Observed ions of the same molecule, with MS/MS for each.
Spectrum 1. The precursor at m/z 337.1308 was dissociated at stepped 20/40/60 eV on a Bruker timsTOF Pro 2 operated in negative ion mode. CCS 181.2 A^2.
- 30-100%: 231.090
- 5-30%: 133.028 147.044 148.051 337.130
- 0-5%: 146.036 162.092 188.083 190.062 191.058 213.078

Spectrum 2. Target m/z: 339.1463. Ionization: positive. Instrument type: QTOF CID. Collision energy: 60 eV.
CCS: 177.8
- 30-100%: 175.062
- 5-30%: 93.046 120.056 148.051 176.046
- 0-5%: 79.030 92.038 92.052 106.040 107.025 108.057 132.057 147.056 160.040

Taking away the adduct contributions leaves 338.1381 from 337.1308 as [M-H]-; 338.1390 from 339.1463 as [M+H]+.
1. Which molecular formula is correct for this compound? C18H18N4O3
2. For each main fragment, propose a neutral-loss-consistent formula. from the [M-H]- precursor, 231.090 C11H11N4O2-, 148.051 C7H6N3O-, 147.044 C9H7O2-, 133.028 C8H5O2-
3. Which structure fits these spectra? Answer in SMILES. C1c2ccccc2OCC(C)N1C(=O)c1cnc2c(cnn2C)c1O
